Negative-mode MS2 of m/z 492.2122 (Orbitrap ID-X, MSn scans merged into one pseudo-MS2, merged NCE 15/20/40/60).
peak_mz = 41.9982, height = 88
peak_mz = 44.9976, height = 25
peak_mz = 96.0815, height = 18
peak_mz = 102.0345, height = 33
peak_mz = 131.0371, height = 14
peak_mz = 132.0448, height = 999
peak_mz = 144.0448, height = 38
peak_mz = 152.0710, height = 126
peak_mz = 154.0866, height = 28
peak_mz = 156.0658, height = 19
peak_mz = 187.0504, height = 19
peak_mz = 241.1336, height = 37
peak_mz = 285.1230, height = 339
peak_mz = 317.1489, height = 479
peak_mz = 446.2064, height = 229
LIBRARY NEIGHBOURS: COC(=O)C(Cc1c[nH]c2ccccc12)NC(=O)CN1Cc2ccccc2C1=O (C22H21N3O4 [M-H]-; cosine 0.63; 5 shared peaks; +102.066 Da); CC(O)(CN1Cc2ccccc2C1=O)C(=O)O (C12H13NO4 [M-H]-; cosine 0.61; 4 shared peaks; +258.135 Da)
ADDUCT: [M+HCOO]-
FORMULA: C26H29N3O4
PRECURSOR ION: C27H30N3O6-
FRAGMENTS: 446.2064 C26H28N3O4-, 317.1489 C17H21N2O4-, 285.1230 C16H17N2O3-, 152.0710 C8H10NO2-, 132.0448 C8H6NO-
NEUTRAL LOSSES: CH2O2 (formic acid from the adduct) to 446.2064
DIAGNOSTIC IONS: 41.9982 = cyanate
SMILES: COC(=O)C(Cc1c[nH]c2ccccc12)NC(=O)C(CC(C)C)N1Cc2ccccc2C1=O
NAME: EiM08-03966
